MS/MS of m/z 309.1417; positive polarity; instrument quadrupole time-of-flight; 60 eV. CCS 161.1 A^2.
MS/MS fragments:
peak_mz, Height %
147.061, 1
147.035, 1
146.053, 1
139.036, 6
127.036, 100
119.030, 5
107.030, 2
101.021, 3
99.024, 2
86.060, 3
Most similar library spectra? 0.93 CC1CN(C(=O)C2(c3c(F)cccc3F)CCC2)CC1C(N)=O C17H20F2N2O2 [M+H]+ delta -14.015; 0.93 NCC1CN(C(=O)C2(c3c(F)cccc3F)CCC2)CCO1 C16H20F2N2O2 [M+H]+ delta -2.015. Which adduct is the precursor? [M+H]+. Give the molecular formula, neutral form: C16H18F2N2O2. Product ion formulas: 139.036 C8H5F2+; 127.036 C7H5F2+. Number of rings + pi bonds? 8. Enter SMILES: O=C1CCN(C(=O)C2(c3c(F)cccc3F)CCC2)CCN1.
